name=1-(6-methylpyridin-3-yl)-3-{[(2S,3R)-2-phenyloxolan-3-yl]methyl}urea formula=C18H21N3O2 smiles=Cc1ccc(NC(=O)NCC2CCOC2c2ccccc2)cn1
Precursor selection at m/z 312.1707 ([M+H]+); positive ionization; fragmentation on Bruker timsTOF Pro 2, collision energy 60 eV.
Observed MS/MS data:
30-100%:
135.056
5-30%:
80.050; 92.050; 107.061; 109.077; 119.025
0-5%:
82.066; 91.030; 134.048
Ion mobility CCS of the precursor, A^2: 175.9
